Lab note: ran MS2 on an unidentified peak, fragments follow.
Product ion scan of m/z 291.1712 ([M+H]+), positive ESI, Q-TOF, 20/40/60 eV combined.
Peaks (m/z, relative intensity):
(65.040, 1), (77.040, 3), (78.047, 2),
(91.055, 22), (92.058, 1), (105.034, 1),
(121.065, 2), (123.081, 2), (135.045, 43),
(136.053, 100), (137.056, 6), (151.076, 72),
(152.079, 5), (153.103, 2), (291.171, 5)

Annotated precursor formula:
C16H23N2O3+
What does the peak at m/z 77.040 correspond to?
C6H5+
Deduce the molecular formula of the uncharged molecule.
C16H22N2O3
Q: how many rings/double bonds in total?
7
Present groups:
methoxy; aniline nitrogen; benzene ring
SMILES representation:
COc1cccc(CNc2cc(C(C)(C)C)on2)c1OC
Common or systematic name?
5-tert-butyl-N-[(2,3-dimethoxyphenyl)methyl]-1,2-oxazol-3-amine
